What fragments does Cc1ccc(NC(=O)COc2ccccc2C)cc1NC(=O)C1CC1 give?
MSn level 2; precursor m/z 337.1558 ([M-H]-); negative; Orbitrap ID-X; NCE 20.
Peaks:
107.0497	8	C7H7O-
190.0864	12
229.0972	10	C13H13N2O2-
279.1492	51	C18H19N2O-
337.1549	100	C20H21N2O3-
